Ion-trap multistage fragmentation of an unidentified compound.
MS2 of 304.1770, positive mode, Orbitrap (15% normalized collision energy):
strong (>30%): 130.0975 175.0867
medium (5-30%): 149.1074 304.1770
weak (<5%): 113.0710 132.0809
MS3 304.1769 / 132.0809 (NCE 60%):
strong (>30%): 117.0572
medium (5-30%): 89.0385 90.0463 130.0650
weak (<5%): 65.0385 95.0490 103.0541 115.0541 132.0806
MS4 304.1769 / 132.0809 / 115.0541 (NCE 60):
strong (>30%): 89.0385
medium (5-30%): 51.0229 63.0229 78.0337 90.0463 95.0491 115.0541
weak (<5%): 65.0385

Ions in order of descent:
C15H22N5O2+, minus C6H12N4O2 gives C9H10N+, minus H3N gives C9H7+
Ion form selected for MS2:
[M+H]+
Molecular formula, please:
C15H21N5O2
Can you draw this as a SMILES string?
O=C(NCCN1CCNC1=O)NC1CCCc2cccnc21
